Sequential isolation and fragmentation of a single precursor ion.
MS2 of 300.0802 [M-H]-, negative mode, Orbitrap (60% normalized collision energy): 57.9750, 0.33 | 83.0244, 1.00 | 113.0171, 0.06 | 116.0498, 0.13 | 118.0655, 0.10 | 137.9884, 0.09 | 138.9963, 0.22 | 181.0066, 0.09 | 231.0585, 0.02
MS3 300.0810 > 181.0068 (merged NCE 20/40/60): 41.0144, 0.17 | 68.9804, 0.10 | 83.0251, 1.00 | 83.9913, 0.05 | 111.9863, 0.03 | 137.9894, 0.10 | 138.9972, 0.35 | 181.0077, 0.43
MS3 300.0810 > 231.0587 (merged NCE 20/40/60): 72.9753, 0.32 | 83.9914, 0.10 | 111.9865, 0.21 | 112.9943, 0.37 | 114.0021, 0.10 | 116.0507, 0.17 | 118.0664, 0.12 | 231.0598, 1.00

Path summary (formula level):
C15H14N3O2S- -(C8H9N)-> C7H5N2O2S-
C15H14N3O2S- -(C3H3NO)-> C12H11N2OS-
- Candidate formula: C15H15N3O2S
- SMILES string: CC(=O)Nc1nc(CC(=O)N2CCc3ccccc32)cs1
